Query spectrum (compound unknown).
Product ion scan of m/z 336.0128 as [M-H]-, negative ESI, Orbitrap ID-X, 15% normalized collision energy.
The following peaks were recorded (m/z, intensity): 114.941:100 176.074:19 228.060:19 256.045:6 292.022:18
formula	C12H16ClNO4S2
groups	carboxylic acid, sulfonamide, piperidine, thiophene, aryl chloride
smiles	CC1CC(C)CN(S(=O)(=O)c2cc(C(=O)O)c(Cl)s2)C1
